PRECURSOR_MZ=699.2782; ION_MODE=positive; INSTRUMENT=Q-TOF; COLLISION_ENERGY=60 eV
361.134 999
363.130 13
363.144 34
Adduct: [2M+Na]+
Formula: C17H20F2N2O3
